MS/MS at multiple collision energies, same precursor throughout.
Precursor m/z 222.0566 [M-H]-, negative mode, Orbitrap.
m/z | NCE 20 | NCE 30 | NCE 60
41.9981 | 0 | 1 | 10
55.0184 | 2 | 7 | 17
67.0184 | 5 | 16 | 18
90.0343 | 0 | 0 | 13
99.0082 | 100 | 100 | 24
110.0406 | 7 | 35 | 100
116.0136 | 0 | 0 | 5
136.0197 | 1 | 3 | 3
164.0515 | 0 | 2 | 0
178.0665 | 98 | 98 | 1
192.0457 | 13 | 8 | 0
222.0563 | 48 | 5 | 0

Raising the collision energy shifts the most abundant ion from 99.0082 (C4H3O3-) to 110.0406 (C6H5FN-).
{"fragments": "192.0457 C10H7FNO2-; 178.0665 C10H9FNO-; 110.0406 C6H5FN-; 99.0082 C4H3O3-; 90.0343 C6H4N-; 67.0184 C4H3O-; 55.0184 C3H3O-; 41.9981 CNO-", "formula": "C11H10FNO3", "smiles": "O=C(O)C1CC(=O)N(c2cccc(F)c2)C1"}
